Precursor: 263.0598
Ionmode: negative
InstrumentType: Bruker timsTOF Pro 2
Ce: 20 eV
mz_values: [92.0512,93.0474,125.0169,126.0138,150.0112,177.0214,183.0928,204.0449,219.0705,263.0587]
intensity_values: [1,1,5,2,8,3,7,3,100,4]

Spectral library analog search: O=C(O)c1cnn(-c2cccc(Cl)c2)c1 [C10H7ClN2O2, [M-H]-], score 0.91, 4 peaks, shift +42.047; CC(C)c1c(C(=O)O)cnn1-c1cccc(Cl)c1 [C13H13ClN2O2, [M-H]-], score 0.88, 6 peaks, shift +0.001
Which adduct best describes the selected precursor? [M-H]-
Formulas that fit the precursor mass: C13H13ClN2O2 (+2.0 ppm), C11H18ClO3P (-4.3 ppm), C11H9FN4O3 (+4.6 ppm), C7H14F2O8 (+5.3 ppm); 32 CHNOPSFCl formulas within 10 ppm
Formula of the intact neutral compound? C13H13ClN2O2
What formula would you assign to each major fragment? 219.0705 C12H12ClN2-, 204.0449 C11H9ClN2-, 183.0928 C12H11N2-
In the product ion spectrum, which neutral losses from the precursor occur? CO2 (carbon dioxide) to 219.0705
Best-matching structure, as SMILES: c1cc(Cl)ccc1-n1ncc(C(=O)O)c1C(C)C
Identify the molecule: 1-(4-chlorophenyl)-5-(propan-2-yl)-1H-pyrazole-4-carboxylic acid
